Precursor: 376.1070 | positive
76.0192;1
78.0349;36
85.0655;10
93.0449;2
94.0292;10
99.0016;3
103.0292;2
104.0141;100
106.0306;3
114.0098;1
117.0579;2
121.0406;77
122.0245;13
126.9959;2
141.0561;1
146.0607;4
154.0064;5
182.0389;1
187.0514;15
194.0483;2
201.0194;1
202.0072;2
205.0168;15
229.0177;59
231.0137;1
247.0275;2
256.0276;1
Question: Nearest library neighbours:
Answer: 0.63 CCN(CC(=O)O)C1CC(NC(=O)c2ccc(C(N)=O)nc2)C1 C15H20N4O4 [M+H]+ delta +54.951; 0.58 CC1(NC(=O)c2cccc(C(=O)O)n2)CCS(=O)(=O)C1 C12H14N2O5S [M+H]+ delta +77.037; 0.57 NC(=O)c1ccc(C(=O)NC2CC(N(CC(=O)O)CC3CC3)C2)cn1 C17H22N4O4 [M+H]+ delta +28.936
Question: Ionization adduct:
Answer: [M+H]+
Question: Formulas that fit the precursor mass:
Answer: C18H18ClN3O4 (+3.0 ppm), C15H20F2N3O2PS (+4.1 ppm), C15H20Cl2FN5O (-8.5 ppm); 123 CHNOPSFCl formulas within 10 ppm
Question: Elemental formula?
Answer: C18H18ClN3O4
Question: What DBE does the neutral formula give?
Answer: 11
Question: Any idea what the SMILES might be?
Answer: NC(=O)c1cccc(C(=O)Nc2cc(Cl)ccc2OCC2CCCO2)n1
Question: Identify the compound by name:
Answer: N2-{5-chloro-2-[(oxolan-2-yl)methoxy]phenyl}pyridine-2,6-dicarboxamide
Question: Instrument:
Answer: Bruker timsTOF Pro 2
Question: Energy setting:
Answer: 60 eV
Question: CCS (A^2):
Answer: 187.3
